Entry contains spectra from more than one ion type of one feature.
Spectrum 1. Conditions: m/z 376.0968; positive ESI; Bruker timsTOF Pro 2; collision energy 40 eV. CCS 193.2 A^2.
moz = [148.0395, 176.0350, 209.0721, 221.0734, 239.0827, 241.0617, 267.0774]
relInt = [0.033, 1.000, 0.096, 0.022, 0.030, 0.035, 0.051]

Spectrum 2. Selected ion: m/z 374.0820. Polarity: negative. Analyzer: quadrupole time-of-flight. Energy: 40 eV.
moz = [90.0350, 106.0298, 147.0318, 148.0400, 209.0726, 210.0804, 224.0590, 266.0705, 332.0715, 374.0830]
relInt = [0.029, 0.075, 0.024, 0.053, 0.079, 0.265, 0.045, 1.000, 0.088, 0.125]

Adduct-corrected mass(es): 375.0895 from 376.0968 as [M+H]+, 375.0893 from 374.0820 as [M-H]-.
Formula: C17H17N3O5S
Fragments: from the [M+H]+ precursor, 267.0774 C15H11N2O3+; 239.0827 C14H11N2O2+; 209.0721 C13H9N2O+; 176.0350 C9H6NO3+; 148.0395 C8H6NO2+
Smiles: CN(C)S(=O)(=O)c1cccc(NC(=O)c2ccc3c(c2)OCC(=O)N3)c1
